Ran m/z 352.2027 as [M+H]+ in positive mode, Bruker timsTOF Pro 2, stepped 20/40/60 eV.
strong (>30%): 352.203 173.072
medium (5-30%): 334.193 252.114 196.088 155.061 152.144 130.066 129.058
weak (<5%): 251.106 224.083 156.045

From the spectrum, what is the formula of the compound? C21H25N3O2. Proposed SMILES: O=C(NC1CCCN(C2CCCCC2)C1=O)c1ccnc2ccccc12.
